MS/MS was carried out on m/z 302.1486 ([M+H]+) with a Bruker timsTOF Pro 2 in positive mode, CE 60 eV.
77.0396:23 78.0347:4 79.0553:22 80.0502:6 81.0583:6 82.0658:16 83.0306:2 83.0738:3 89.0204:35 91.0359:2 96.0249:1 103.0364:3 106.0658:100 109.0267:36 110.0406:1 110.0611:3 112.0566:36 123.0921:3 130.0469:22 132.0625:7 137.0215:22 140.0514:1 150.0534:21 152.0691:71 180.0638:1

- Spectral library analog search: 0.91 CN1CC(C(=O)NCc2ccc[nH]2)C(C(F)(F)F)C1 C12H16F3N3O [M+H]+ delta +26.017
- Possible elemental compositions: C8H23N5O5S (-2.2 ppm), C14H18F3N3O (+3.7 ppm), C8H21ClFN7O2 (-5.3 ppm), C9H25ClN5O2P (-7.0 ppm); 31 CHNOPSFCl formulas within 10 ppm
- Which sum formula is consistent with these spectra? C14H18F3N3O
- Which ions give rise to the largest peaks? 152.0691 C6H9F3N+; 150.0534 C6H7F3N+; 137.0215 C5H4F3O+; 132.0625 C6H8F2N+; 109.0267 C4H4F3+; 89.0204 C4H3F2+; 82.0658 C5H8N+; 81.0583 C5H7N+
- Compute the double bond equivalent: 6
- Canonical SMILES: Cc1cccnc1CNC(=O)C1CN(C)CC1C(F)(F)F
